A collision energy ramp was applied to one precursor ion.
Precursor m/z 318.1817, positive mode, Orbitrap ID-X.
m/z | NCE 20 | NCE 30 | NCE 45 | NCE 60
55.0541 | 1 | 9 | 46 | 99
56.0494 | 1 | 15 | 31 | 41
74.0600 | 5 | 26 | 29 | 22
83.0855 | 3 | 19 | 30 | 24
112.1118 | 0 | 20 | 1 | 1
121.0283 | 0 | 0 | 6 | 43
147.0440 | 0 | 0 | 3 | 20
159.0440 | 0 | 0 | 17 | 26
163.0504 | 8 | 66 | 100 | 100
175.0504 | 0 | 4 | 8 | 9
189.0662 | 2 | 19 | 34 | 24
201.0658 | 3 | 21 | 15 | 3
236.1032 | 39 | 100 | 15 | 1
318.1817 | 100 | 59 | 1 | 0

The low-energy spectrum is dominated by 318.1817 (C17H24N3O3+), the high-energy spectrum by 163.0504 (C8H7N2O2+).
Q: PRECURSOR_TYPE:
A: [M+H]+
Q: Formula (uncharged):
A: C17H23N3O3
Q: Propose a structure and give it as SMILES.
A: OC(CNC1CCCCC1)COc1ccc(-c2nnco2)cc1
